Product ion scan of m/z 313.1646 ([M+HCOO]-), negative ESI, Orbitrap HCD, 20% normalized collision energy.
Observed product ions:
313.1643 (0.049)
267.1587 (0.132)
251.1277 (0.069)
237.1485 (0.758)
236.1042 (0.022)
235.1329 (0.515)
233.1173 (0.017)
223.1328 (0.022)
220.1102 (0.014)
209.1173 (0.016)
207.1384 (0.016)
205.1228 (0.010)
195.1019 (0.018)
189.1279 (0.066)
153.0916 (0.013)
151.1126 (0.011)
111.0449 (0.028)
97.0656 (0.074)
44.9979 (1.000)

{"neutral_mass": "268.1675", "neutral_losses": "CH2O2 (formic acid from the adduct) to 267.1587", "formula": "C15H24O4", "rdbe": "4", "np_class": "Terpenoids; Sesquiterpenoids; Drimane sesquiterpenoids", "name": "Ustusol a", "smiles": "CC1(C)C(O)CCC2(C)C1C(=O)C=C(C)C2(O)CO"}
